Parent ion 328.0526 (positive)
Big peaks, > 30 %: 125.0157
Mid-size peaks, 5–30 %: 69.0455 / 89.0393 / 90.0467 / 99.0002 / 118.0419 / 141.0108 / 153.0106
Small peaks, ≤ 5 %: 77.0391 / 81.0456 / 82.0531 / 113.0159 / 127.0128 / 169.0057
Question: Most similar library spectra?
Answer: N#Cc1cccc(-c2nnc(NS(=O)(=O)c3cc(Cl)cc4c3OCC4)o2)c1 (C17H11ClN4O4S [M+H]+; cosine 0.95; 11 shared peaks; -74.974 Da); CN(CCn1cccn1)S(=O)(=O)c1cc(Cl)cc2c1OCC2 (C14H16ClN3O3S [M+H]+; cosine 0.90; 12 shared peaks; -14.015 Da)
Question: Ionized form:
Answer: [M+H]+
Question: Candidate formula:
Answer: C13H14ClN3O3S
Question: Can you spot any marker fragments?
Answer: 125.0157 = chlorobenzyl, 77.0391 = phenyl
Question: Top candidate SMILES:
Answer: c1cncn1CCNS(=O)(=O)c1cc(Cl)cc2c1OCC2
Question: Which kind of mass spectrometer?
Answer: Bruker timsTOF Pro 2
Question: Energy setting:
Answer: 60 eV
Question: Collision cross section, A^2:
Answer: 175.2
